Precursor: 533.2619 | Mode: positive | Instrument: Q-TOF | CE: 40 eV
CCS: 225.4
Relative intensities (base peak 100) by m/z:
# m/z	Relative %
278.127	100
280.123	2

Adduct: [2M+Na]+
Neutral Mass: 255.1372
Formula: C15H17N3O
Fragments: 278.127 C15H17N3NaO+
